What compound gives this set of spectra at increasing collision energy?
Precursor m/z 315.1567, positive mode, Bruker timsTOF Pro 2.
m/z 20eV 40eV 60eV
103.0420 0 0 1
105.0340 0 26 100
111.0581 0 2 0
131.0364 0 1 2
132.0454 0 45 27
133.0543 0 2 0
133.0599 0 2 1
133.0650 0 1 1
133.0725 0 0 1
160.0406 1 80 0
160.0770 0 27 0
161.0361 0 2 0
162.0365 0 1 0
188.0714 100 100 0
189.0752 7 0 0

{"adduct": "[M+H]+", "formula": "C15H18N6O2", "smiles": "CCOc1ccc2cc(C(=O)NC(C)c3nnnn3C)[nH]c2c1", "name": "6-ethoxy-N-[1-(1-methyl-1H-1,2,3,4-tetrazol-5-yl)ethyl]-1H-indole-2-carboxamide"}
